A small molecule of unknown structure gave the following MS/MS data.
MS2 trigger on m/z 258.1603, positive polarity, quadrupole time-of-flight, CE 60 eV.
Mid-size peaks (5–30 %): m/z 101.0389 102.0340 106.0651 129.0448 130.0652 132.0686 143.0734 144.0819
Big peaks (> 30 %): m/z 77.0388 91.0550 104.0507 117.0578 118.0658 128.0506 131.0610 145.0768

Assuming [M+H]+, what neutral mass results? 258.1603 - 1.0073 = 257.1530 Da.
10 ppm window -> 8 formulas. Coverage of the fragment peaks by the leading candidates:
C15H19N3O +0.8 ppm, 100%
C13H24NO2P -5.6 ppm, 36%
C8H16FN9 +6.8 ppm, 85%
Formula C15H19N3O matches the most product ion signal (+0.8 ppm, 8 rings plus double bonds).
Observed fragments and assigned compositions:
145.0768 C9H9N2+, loss of C6H11NO
144.0819 C10H10N+, loss of C5H10N2O
131.0610 C8H7N2+, loss of C7H13NO
128.0506 C9H6N+, loss of C6H14N2O
118.0658 C8H8N+, loss of C7H12N2O
117.0578 C8H7N+, loss of C7H13N2O
104.0507 C7H6N+, loss of C8H14N2O
101.0389 C8H5+, loss of C7H15N3O
77.0388 C6H5+, loss of C9H15N3O; phenyl
Pieces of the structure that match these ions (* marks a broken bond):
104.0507 *c1ccccc1C#N
77.0388 *c1ccccc1*
Answer: 2-[4-(2-methylpropanoyl)piperazin-1-yl]benzonitrile; C15H19N3O; CC(C)C(=O)N1CCN(c2ccccc2C#N)CC1
